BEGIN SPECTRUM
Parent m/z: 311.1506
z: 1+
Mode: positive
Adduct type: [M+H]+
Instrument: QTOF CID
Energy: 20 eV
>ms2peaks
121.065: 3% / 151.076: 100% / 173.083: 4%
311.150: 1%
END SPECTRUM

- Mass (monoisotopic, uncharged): 310.1430
- Formulas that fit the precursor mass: C17H18N4O2 (+1.1 ppm), C9H19F5N4O2 (+1.6 ppm), C12H19ClN8 (+3.9 ppm), C10H15FN10O (+6.1 ppm), C13H24ClFN2O3 (-8.5 ppm); 32 CHNOPSFCl formulas within 10 ppm
- Deduce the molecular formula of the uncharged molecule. C17H18N4O2
- Anything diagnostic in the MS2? 121.065 = methoxybenzyl
- Name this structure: N-[(2,4-dimethoxyphenyl)methyl]-N-methylpyrido[2,3-b]pyrazin-6-amine
- SMILES: COc1ccc(CN(C)c2ccc3nccnc3n2)c(OC)c1
